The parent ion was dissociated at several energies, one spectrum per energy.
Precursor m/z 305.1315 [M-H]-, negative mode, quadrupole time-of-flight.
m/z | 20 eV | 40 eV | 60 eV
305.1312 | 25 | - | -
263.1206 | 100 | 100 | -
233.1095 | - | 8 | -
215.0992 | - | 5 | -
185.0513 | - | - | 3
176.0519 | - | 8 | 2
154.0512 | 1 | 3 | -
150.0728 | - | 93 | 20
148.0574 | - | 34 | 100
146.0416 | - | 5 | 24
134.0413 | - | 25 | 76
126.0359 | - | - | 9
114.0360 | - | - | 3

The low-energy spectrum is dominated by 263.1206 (C14H16FN2O2-), the high-energy spectrum by 148.0574 (C9H7FN-).
{"formula": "C16H19FN2O3", "name": "4-acetyl-N-(4-cyclopropyl-3-fluorophenyl)morpholine-3-carboxamide", "smiles": "CC(=O)N1CCOCC1C(=O)Nc1ccc(C2CC2)c(F)c1"}
